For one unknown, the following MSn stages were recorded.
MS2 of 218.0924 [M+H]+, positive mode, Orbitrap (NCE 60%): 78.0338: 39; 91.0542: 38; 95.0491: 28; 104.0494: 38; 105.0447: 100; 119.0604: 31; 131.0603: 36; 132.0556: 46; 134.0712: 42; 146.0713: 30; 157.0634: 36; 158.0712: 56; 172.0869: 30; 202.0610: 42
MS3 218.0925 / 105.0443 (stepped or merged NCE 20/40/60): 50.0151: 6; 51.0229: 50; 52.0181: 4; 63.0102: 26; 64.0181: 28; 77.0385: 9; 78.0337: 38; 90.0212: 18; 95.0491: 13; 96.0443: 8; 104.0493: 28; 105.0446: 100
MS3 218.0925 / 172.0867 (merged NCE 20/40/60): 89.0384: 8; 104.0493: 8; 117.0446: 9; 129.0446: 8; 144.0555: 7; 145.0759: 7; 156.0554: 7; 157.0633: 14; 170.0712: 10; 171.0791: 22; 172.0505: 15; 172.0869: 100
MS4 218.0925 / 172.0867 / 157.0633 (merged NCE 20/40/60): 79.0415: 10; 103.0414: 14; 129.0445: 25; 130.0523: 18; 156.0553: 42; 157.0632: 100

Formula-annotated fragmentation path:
C11H12N3O2+, minus CH2O2 gives C10H10N3+, minus CH3 gives C9H7N3+
formula: C11H11N3O2
smiles: C1CC1c1cc(C(=O)O)c2cnn(C)c2n1
